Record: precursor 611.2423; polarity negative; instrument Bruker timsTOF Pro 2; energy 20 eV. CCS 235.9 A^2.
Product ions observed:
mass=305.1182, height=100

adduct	[2M-H]-
formula	C12H22N2O5S
